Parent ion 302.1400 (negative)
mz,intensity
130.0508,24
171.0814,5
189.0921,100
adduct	[M-H]-
neutral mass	303.1471
candidate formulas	C17H21NO4 (+0.7 ppm), C10H21N7O2S (-1.5 ppm), C10H18F5N5 (-3.2 ppm), C7H23Cl2N9 (+6.4 ppm); 23 CHNOPSFCl formulas within 10 ppm
formula	C17H21NO4
fragments	189.0921 C12H13O2-, 171.0814 C12H11O-, 130.0508 C5H8NO3-
smiles	O=C(O)C1COCCN1C(=O)CC1CCc2ccccc2C1
instrument	Bruker timsTOF Pro 2
collision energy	40 eV
ccs	177.4
